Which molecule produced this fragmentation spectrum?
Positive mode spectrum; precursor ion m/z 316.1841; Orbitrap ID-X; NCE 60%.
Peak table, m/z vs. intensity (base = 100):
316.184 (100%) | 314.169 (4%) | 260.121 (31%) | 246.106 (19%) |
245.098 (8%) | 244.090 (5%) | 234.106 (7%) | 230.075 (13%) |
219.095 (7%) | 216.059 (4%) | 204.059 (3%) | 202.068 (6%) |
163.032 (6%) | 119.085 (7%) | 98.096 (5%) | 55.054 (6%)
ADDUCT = [M+H]+
NEUTRAL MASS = 315.1769
PRECURSOR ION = C18H26N3S+
FRAGMENTS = 260.121 C14H18N3S+, 246.106 C13H16N3S+, 245.098 C13H15N3S+, 234.106 C12H16N3S+, 230.075 C12H12N3S+
FORMULA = C18H25N3S
RDBE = 8
GROUPS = piperidine; thiophene; pyrimidine
SMILES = CCC1CCc2c(sc3ncnc(N4CCC(C)CC4)c23)C1
